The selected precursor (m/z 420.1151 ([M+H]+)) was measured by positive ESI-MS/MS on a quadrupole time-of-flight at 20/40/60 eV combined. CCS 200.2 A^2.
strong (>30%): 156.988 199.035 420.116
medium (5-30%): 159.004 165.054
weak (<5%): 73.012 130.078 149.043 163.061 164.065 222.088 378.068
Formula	C20H22ClN3O3S
Smiles	COc1cccc(-c2nnc(NCc3c(Cl)cccc3SC(C)C)o2)c1OC
Name	N-{[2-chloro-6-(propan-2-ylsulfanyl)phenyl]methyl}-5-(2,3-dimethoxyphenyl)-1,3,4-oxadiazol-2-amine
